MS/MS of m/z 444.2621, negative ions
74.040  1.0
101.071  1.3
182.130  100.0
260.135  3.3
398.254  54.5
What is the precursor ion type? [M+HCOO]-. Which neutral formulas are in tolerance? C22H33N5O2 (+1.2 ppm), C18H38FNO7 (+1.7 ppm), C22H41NOS2 (+2.4 ppm), C20H38N3O3P (-3.0 ppm); 30 CHNOPSFCl formulas within 10 ppm. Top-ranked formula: C22H33N5O2. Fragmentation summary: 398.254 C22H32N5O2-; 182.130 C9H16N3O-. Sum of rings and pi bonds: 9. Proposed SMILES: CC(C)N1C(=O)NC2CN(C(=O)NC3CCCN(Cc4ccccc4)C3)CCC21. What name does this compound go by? (3aR,7aS)-N-(1-benzylpiperidin-3-yl)-2-oxo-1-(propan-2-yl)-octahydro-1H-imidazo[4,5-c]pyridine-5-carboxamide. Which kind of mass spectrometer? Bruker timsTOF Pro 2. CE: stepped 20/40/60 eV. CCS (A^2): 215.9.
